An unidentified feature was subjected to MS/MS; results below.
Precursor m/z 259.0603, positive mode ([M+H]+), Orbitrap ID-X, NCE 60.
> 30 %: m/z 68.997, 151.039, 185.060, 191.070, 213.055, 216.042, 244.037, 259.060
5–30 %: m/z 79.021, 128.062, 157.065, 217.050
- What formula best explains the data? C14H10O5
- Resolved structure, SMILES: Cc1cc(O)cc2oc3cc(O)cc(O)c3c(=O)c12
- Name: Norlichexanthone
- Occurs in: Penicillium griseofulvum, Penicillium concentricum, Penicillium canescens
